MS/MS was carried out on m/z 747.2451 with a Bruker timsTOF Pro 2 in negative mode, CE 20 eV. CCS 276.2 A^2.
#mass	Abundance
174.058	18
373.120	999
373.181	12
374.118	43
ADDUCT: [2M-H]-
FORMULA: C22H18N2O4
SMILES: C1(C(=O)NCc2ccc(NC(=O)c3ccco3)cc2)=Cc2ccccc2OC1
NAME: N-{[4-(furan-2-amido)phenyl]methyl}-2H-chromene-3-carboxamide
